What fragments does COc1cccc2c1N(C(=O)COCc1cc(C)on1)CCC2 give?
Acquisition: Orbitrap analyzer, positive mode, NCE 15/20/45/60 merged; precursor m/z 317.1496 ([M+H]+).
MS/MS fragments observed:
**Large [> 30 %]** 114.0548 [C5H8NO2+]; 126.0548 [C6H8NO2+]; 154.0498 [C7H8NO3+]
**Medium [5–30 %]** 43.0178 [C2H3O+]; 161.0835 [C10H11NO+]; 176.1071 [C11H14NO+]; 317.1495 [C17H21N2O4+]
**Small [≤ 5 %]** 41.0385 [C3H5+]; 96.0444 [C5H6NO+]; 147.0679 [C9H9NO+]; 148.0756 [C9H10NO+]; 160.0758 [C10H10NO+]; 189.0785 [C11H11NO2+]
